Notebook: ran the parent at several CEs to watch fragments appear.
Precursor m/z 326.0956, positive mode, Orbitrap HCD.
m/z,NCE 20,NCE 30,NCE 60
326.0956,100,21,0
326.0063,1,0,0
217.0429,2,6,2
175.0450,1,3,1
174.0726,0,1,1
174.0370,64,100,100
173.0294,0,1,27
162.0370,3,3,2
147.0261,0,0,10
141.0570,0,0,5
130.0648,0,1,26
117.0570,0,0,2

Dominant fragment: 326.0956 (C17H16N3O2S+) at low energy, 174.0370 (C10H8NS+) at high energy.
Adduct	[M+H]+
Fragments	174.0370 C10H8NS+; 173.0294 C10H7NS+
Formula	C17H15N3O2S
Smiles	c1(C(=O)NCc2cccnc2-c2cccs2)cc(C2CC2)on1
